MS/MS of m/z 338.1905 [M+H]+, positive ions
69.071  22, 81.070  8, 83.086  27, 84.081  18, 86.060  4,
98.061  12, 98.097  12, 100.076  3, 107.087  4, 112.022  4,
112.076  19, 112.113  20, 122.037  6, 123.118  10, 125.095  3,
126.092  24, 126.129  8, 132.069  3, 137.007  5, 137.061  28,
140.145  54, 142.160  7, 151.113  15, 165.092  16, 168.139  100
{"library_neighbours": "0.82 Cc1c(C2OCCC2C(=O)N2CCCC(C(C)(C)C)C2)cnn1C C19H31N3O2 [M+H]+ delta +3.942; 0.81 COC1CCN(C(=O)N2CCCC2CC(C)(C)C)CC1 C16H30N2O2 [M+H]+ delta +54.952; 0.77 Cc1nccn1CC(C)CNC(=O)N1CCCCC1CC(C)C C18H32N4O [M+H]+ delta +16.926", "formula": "C17H27N3O2S", "smiles": "CCCC1CCCN(C(=O)CC(NC(N)=O)c2cccs2)CC1", "instrument": "Bruker timsTOF Pro 2", "collision_energy": "40 eV", "ccs": "183.7"}
